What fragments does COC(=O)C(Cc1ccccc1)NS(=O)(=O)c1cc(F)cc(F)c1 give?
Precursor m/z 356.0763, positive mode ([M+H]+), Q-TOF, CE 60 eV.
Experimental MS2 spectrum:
# peak_mz	Height %
169.9720	9
168.9641	100
151.0305	3
134.1025	7
94.0659	11
90.0493	4
90.0453	20
89.0397	5
83.0849	7
CCS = 179.6
